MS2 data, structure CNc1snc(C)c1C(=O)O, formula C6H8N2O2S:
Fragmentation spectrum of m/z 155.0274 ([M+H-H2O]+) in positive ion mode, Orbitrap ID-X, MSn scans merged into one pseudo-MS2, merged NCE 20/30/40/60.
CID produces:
155.027 (100), 42.034 (64), 44.979 (34), 114.001 (33), 74.006 (24), 128.016 (18), 86.006 (9), 82.028 (7), 84.974 (7), 100.021 (4), 58.995 (4), 76.021 (4), 126.001 (3), 109.040 (2)
